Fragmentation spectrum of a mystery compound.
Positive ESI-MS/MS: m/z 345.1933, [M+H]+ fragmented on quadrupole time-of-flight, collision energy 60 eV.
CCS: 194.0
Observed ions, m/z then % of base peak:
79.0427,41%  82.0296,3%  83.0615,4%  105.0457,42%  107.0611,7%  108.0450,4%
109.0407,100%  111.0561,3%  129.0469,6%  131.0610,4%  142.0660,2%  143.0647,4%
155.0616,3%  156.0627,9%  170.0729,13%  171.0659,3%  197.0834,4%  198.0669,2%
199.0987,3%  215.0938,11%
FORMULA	C18H24N4O3
SMILES	CCC(CC)n1ncc(C(=O)NC(C(=O)OC)c2cccnc2)c1C
